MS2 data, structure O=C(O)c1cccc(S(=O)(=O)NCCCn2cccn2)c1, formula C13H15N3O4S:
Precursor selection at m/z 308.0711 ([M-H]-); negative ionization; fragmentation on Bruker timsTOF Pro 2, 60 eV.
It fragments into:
tall, 30-100%: 67.0303
medium, 5-30%: 64.9699	63.9619	92.0501	79.9809	93.0337	78.9719
short, 0-5%: 156.0102	141.0006	77.0391
